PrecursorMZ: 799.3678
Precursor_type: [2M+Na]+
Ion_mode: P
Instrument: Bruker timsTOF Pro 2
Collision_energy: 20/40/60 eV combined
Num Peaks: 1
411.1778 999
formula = C23H24N4O2
